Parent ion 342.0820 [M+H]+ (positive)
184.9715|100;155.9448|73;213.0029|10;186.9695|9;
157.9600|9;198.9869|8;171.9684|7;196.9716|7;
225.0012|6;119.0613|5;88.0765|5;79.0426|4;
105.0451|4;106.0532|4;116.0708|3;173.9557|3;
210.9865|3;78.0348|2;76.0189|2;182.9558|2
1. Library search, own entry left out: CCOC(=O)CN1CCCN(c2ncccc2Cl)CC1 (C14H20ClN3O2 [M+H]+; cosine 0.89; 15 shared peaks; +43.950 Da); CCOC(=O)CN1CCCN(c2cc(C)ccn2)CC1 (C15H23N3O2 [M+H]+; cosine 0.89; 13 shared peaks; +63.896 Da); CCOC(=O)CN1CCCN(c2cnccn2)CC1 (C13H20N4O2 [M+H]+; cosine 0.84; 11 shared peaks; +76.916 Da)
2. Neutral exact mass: 341.0739
3. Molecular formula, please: C14H20BrN3O2
4. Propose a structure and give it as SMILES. CCOC(=O)CN1CCCN(c2ccc(Br)cn2)CC1
5. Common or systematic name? ethyl 2-[4-(5-bromopyridin-2-yl)-1,4-diazepan-1-yl]acetate
6. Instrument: Bruker timsTOF Pro 2
7. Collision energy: 60 eV
8. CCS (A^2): 169.1
